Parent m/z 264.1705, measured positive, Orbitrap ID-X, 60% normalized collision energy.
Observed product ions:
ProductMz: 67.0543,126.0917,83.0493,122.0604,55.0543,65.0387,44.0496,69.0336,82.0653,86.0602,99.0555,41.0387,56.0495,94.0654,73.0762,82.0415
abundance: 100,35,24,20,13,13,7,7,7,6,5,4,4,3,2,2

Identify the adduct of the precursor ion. [M+H]+
Which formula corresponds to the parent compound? C14H21N3O2
Elucidated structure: CC1(C)CC(=O)NCCN1Cc1ncc(C2CC2)o1
